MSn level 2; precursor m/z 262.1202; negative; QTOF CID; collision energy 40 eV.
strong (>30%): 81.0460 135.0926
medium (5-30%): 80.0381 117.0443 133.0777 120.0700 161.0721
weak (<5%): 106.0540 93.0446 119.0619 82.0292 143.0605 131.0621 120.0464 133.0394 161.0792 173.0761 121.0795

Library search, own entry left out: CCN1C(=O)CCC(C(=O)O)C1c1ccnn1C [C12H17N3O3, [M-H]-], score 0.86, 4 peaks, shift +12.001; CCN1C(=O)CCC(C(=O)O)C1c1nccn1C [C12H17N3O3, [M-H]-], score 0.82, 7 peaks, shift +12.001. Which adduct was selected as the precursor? [M-H]-. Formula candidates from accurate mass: C13H17N3O3 (+1.8 ppm), C11H22NO4P (-4.4 ppm), C8H18ClN7O (+5.1 ppm), C11H14FN7 (-7.6 ppm); 11 CHNOPSFCl formulas within 10 ppm. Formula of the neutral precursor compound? C13H17N3O3. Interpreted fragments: 161.0721 C9H9N2O-, 135.0926 C8H11N2-, 133.0777 C8H9N2-, 120.0700 C7H8N2-, 117.0443 C7H5N2-, 106.0540 C6H6N2-, 81.0460 C4H5N2-, 80.0381 C4H4N2-. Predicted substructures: carboxylic acid, lactam, imidazole. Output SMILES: Cn1cncc1C1C(C(=O)O)CCC(=O)N1C1CC1.
